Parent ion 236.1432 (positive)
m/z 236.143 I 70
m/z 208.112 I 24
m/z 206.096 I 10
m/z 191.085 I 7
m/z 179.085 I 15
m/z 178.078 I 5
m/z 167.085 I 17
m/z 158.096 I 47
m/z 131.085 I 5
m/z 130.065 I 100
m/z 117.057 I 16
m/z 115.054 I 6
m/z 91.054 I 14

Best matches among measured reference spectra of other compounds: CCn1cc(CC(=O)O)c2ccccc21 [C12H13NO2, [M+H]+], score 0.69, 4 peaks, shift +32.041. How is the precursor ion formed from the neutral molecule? [M+H-H2O]+. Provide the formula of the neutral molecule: C17H19NO. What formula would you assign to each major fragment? 208.112 C15H14N+; 167.085 C13H11+; 158.096 C11H12N+; 130.065 C9H8N+; 117.057 C8H7N+. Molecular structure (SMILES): OC(c1ccccc1)(c1ccccc1)C1CCCN1. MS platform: Orbitrap ID-X. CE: NCE 45.
